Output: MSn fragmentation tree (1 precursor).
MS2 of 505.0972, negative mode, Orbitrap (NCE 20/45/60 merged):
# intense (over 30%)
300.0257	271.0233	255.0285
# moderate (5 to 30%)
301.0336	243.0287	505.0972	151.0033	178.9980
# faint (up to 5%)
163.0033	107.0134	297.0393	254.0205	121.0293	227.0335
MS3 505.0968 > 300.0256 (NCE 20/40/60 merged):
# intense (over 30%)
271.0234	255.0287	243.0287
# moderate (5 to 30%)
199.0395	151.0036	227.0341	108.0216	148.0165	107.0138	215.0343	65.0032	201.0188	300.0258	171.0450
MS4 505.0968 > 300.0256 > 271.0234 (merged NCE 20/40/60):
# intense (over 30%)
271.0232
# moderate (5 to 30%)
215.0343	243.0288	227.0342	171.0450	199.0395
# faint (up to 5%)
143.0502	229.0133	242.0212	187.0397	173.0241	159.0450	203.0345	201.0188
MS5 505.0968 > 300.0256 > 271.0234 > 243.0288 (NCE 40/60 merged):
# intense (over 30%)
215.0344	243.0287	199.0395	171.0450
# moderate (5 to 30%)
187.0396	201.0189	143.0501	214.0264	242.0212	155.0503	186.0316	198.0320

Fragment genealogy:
C23H21O13- -(C8H13O6)-> C15H8O7- -(CHO)-> C14H7O6- -(CO)-> C13H7O5-
Q: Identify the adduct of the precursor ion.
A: [M-H]-
Q: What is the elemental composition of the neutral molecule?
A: C23H22O13
Q: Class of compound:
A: Phenylpropanoids and polyketides > Flavonoids > Flavonoid glycosides
Q: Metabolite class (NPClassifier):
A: Shikimates and Phenylpropanoids / Flavonoids / Flavonols
Q: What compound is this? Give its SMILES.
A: OC1C(Oc2c(-c3ccc(O)c(O)c3)oc3cc(O)cc(O)c3c2=O)OC(COC(C)=O)C(O)C1O
